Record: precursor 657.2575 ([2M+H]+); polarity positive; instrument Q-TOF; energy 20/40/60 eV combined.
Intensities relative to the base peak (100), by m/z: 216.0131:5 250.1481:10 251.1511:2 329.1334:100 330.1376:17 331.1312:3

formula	C15H21FN2O3S
